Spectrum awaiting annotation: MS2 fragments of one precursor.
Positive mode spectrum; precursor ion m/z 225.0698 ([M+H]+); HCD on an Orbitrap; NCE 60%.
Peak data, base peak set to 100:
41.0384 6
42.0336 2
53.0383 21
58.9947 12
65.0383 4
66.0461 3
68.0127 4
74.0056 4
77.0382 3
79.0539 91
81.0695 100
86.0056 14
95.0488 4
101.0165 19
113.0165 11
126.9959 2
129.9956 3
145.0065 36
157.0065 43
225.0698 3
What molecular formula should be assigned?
C10H12N2O2S
Sum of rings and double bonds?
6
List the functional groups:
carboxylic acid, aniline nitrogen, piperidine, pyrrolidine, thiazole
Report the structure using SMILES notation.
O=C(O)c1cnc(N2CC3CCC2C3)s1
